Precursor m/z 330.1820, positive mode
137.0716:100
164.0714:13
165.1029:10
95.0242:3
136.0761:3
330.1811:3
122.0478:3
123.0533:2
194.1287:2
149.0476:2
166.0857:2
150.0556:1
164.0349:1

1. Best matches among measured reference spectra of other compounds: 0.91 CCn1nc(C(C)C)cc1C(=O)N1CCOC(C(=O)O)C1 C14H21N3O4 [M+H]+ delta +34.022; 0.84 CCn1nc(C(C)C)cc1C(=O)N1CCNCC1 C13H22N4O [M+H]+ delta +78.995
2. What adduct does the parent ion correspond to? [M+H]+
3. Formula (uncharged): C18H23N3O3
4. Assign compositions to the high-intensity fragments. 165.1029 C9H13N2O+; 164.0714 C9H10NO2+; 137.0716 C7H9N2O+
5. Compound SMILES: O=C(c1cc(C(C)C)nn1CC)N1CCOc2ccc(OC)cc21
6. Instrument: Bruker timsTOF Pro 2
7. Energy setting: 40 eV
8. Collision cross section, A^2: 176.2
